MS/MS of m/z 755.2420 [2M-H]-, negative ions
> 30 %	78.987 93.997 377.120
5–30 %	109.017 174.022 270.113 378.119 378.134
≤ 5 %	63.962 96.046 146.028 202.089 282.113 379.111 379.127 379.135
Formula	C18H22N2O5S
Smiles	COc1ccc(C(NC(=O)c2ccc(CNS(C)(=O)=O)o2)C2CC2)cc1
Instrument	Bruker timsTOF Pro 2
Collision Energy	60 eV
Ccs	260.9
